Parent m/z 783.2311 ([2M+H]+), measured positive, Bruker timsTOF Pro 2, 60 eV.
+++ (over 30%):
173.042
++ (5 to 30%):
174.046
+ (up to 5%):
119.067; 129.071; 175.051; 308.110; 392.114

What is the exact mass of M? 391.1103. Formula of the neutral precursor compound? C20H17N5O2S. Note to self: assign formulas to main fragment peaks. 173.042 C11H9S+. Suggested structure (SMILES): O=C(COc1ccc(-n2cnnn2)cc1)NC(c1ccccc1)c1cccs1. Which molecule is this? N-[phenyl(thiophen-2-yl)methyl]-2-[4-(1H-1,2,3,4-tetrazol-1-yl)phenoxy]acetamide.
